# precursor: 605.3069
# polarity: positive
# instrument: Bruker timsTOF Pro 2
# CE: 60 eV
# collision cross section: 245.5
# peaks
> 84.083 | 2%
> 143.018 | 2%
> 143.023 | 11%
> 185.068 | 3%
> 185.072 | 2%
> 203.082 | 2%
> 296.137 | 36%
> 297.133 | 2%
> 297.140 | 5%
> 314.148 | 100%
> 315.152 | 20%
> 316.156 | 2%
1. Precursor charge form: [2M+Na]+
2. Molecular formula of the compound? C15H21N3O3
3. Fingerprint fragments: 84.083 = tetrahydropyridinium (piperidine type)
4. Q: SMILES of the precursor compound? c1cncc(NC(=O)C2CCCCN2C(=O)CCC)c1O
